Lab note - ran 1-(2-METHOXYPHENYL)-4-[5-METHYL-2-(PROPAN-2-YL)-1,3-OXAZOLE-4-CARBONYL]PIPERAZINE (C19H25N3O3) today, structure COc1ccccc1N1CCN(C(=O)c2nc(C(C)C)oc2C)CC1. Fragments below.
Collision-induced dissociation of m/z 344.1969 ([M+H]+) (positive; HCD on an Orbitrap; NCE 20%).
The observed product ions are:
344.197 | 100 C19H26N3O3+
195.113 | 42 C10H15N2O2+
301.155 | 18 C17H21N2O3+
221.129 | 7 C12H17N2O2+
208.156 | 5
98.096 | 4 C6H12N+
180.113 | 2 C9H14N3O+
170.082 | 2
248.150 | 2
